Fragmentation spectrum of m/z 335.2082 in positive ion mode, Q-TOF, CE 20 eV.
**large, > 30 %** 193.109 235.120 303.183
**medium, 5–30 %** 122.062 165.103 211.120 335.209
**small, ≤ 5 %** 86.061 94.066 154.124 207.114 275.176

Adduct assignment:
[M+H]+
So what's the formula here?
C17H26N4O3
Can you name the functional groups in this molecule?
amide; methoxy; morpholine
Which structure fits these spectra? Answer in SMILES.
C1CCc2[nH]nnc2C1C(=O)N1CCOCC1C1CCCC1OC
